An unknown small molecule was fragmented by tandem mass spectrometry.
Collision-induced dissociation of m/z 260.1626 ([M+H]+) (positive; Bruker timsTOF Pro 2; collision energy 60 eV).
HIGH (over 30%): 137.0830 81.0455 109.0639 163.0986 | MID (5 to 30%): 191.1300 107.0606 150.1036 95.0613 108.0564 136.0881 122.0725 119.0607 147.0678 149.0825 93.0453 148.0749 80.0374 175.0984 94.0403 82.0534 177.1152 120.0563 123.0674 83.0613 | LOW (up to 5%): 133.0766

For [M+H]+ the neutral molecule weighs 260.1626 - 1.0073 = 259.1553.
Even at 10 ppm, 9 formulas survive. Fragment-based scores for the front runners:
C9H18FN7O -1.4 ppm, 84%
C12H17N7 +3.0 ppm, 100%
C9H21N7S -10.0 ppm, 73%
Consensus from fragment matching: C12H17N7 (+3.0 ppm error, RDBE 8).
Interpreting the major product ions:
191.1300 C10H15N4+, loss of C2H3N3
163.0986 C8H11N4+, loss of C4H7N3
150.1036 C8H12N3+, loss of C4H6N4
137.0830 C6H9N4+, loss of C6H9N3
109.0639 C5H7N3+, loss of C7H11N4
107.0606 C6H7N2+, loss of C6H11N5
81.0455 C4H5N2+, loss of C8H13N5
Candidate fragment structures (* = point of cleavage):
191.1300 *C1CCCN(c2cc(NC)ncn2)C1
109.0639 *c1cc(NC)ncn1
81.0455 *c1cc(*)ncn1
It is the C12H17N7 compound drawn as CNc1cc(N2CCCC(n3ccnn3)C2)ncn1.
